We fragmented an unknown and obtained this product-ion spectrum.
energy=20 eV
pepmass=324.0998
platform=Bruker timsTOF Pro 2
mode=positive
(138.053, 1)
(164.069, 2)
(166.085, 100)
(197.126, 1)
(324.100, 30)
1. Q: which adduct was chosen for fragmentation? [M+H]+
2. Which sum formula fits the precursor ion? C12H17F3N3O2S+
3. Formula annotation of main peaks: 166.085 C7H11F3N+
4. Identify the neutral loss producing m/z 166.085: C5H6N2O2S
5. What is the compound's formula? C12H16F3N3O2S
6. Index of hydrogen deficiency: 5
7. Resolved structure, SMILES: CN(C(=O)c1csc(=O)[nH]1)C1CCN(CC(F)(F)F)CC1
